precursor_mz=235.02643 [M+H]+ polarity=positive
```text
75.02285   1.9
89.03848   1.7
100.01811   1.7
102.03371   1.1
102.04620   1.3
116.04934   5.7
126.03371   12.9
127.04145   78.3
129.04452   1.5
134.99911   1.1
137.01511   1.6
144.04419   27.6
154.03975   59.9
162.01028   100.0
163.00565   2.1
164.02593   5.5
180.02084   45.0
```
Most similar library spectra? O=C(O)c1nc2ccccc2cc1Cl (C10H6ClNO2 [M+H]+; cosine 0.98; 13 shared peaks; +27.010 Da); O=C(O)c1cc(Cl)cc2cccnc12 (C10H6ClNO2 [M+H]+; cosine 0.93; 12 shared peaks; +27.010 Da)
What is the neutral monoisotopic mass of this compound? 234.0196
So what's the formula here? C11H7ClN2O2
Unsaturation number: 9
Proposed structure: Clc1ccccc1-c1cc(C(=O)O)ncn1
Instrument: Orbitrap ID-X
Collision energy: NCE 60%
